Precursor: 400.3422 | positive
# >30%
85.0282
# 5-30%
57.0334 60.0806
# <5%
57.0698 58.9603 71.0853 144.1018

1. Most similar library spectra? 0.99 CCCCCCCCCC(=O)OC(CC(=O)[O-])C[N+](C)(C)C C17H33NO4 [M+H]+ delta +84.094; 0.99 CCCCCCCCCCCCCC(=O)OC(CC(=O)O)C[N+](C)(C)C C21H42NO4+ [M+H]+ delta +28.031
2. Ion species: [M]+
3. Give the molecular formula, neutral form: C23H46NO4+
4. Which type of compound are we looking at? Fatty Acyls / Fatty acid esters
5. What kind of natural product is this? Fatty acids / Fatty esters / Fatty acyl carnitines
6. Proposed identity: L-Palmitoylcarnitine
7. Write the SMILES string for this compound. CCCCCCCCCCCCCCCC(=O)OC(CC(=O)O)C[N+](C)(C)C
8. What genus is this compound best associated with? Homo
9. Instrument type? Orbitrap ID-X
10. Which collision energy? 60% (normalized)
